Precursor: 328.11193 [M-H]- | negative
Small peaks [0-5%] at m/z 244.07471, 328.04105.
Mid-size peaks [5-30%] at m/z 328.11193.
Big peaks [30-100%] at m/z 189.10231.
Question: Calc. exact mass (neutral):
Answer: 329.1198
Question: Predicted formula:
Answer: C17H19N3O2S
Question: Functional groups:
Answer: amide, urea, benzene ring, thiophene
Question: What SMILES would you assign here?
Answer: CC(=O)N1CCc2ccc(NC(=O)NCc3cccs3)cc2C1
Question: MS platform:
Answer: Orbitrap ID-X
Question: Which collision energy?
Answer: NCE 20
